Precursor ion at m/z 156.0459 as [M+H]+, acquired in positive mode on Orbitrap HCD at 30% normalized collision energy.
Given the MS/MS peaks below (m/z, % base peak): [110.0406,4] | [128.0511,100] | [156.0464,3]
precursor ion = C7H7FNO2+
formula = C7H6FNO2
groups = carboxylic acid, pyridine, aryl fluoride
smiles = Fc1ccc(CC(=O)O)nc1
name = 2-(5-FLUOROPYRIDIN-2-YL)ACETIC ACID
